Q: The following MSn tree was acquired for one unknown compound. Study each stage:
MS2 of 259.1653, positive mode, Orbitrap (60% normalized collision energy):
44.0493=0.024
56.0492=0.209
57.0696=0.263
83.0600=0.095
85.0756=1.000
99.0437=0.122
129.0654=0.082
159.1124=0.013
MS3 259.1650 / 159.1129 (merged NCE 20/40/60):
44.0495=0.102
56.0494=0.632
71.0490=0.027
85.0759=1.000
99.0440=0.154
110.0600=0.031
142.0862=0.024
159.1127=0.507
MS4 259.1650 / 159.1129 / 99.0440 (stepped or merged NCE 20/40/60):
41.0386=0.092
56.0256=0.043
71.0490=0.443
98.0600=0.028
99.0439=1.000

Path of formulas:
C12H23N2O4+, minus C5H8O2 gives C7H15N2O2+, minus C2H8N2 gives C5H7O2+
Question: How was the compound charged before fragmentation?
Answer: [M+H]+
Question: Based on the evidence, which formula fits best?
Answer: C12H22N2O4
Question: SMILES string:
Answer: COC(=O)CC1CN(C(=O)OC(C)(C)C)CCN1
